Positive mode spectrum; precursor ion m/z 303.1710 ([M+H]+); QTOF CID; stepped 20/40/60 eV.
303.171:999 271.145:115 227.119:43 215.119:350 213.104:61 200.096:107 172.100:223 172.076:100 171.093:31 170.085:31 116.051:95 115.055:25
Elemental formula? C17H22N2O3
Canonical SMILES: COCC1CN(c2nc3ccc(OC)cc3cc2C)CCO1
Which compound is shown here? 6-methoxy-2-[2-(methoxymethyl)morpholin-4-yl]-3-methylquinoline
